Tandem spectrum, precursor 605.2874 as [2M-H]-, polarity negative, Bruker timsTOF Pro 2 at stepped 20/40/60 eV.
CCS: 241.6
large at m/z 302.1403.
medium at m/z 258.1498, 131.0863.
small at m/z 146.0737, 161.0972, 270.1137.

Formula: C17H21NO4
Fragments: 302.1403 C17H20NO4-, 258.1498 C16H20NO2-, 146.0737 C10H10O-, 131.0863 C10H11-
Rdbe: 8
Smiles: COc1cc(C2(C(=O)N3CCC(C(=O)O)C3)CC2)ccc1C
